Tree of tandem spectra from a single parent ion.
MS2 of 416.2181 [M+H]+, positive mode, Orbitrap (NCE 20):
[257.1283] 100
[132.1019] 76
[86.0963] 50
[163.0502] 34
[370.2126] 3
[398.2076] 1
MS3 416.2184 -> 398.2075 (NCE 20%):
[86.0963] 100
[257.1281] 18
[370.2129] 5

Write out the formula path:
C22H30N3O5+ -(H2O)-> C22H28N3O4+
FORMULA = C22H29N3O5
SMILES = CC(C)CC(NC(=O)C1CCC(Cn2c(=O)[nH]c3ccccc3c2=O)CC1)C(=O)O
